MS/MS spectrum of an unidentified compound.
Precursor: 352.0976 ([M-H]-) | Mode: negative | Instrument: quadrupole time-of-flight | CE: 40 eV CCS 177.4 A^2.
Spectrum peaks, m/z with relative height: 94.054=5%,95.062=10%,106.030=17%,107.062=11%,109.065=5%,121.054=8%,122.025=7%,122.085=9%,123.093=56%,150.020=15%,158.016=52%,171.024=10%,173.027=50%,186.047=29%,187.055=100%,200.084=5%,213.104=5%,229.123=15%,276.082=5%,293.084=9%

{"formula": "C15H19N3O5S", "smiles": "CCn1nc(C)c(S(=O)(=O)Nc2cc(C(=O)O)ccc2OC)c1C"}
